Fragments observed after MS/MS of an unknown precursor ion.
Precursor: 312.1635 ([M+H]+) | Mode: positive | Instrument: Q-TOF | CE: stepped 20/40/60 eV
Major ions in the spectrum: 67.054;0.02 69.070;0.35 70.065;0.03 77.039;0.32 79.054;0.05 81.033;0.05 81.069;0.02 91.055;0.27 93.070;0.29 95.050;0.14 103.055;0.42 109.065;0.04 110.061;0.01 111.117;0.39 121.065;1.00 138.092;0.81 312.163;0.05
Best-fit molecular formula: C16H25NO3S
Propose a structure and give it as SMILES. CC1(CS(=O)(=O)N2CCCC2c2ccco2)CCCCC1
